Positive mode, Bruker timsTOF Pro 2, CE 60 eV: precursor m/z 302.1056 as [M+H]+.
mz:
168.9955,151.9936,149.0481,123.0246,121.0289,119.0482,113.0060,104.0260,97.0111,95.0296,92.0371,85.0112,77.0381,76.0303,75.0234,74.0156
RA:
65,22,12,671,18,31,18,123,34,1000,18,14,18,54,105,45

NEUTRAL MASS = 301.0975
CANDIDATE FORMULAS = C11H13F2N5O3 (-1.1 ppm), C14H12FN5O2 (+2.7 ppm), C9H18F2N3O4P (-6.6 ppm), C13H16FNO6 (+7.2 ppm), C9H19NO10 (-8.5 ppm); 36 CHNOPSFCl formulas within 10 ppm
FORMULA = C14H12FN5O2
RDBE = 11
SMILES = COCc1ncc(-c2noc(-c3ccc(F)cc3)n2)c(N)n1
